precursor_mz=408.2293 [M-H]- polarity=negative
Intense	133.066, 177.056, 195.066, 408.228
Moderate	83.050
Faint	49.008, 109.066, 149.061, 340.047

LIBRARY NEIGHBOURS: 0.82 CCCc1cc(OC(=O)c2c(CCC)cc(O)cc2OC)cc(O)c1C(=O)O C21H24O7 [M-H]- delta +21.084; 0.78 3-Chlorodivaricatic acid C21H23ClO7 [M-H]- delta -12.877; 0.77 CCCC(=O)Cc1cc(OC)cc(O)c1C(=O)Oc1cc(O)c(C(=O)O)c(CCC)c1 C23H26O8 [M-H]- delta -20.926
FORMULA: C24H31N3O3
FRAGMENTS: 177.056 C10H9O3-; 133.066 C9H9O-; 83.050 C5H7O-
GROUPS: amide, phenol, tertiary amine, benzene ring, piperazine
NAME: Onalespib
SMILES: CC(C)c1cc(C(=O)N2Cc3ccc(CN4CCN(C)CC4)cc3C2)c(O)cc1O
INSTRUMENT: Orbitrap ID-X
COLLISION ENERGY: stepped or merged NCE 20/30/60
